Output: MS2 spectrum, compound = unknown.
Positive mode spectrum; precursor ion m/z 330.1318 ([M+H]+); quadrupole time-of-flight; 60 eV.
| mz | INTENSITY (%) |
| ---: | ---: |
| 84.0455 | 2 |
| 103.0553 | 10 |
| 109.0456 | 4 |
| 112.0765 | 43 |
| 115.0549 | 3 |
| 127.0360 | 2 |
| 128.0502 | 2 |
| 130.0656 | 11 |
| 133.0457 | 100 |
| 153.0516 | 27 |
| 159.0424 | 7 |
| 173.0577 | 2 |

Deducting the [M+H]+ adduct from the precursor gives 330.1318 - 1.0073 = 329.1245 Da.
Mass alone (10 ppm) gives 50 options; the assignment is C16H18F3NO3, error +2.0 ppm, RDBE 7.
How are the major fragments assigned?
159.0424 C8H6F3+, loss of C8H13NO3
130.0656 C9H8N+, loss of C7H11F3O3
112.0765 C6H10NO+, loss of C10H9F3O2
Identified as C(Cc1ccccc1C(F)(F)F)C(=O)NC1CCC(C(=O)O)C1 (molecular formula C16H18F3NO3).
